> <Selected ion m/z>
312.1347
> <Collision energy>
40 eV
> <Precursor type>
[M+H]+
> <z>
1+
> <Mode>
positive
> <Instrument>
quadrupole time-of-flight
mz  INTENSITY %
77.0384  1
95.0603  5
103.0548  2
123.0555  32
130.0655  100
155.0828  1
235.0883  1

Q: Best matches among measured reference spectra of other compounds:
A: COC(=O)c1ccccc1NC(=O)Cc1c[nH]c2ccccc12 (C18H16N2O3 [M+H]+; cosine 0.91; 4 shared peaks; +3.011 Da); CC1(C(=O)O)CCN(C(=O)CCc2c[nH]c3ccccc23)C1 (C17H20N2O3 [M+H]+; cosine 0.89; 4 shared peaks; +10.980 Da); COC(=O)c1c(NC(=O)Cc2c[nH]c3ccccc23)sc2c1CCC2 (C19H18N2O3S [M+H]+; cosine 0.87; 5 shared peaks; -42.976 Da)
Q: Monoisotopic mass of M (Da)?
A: 311.1270
Q: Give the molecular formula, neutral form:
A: C17H17N3O3
Q: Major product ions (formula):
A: 130.0655 C9H8N+; 123.0555 C6H7N2O+; 95.0603 C5H7N2+
Q: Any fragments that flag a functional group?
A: 130.0655 = indolylmethyl (quinolinium)
Q: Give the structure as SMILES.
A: C(=O)(OC)c1[nH]c(C)cc1NC(=O)Cc1c[nH]c2ccccc12
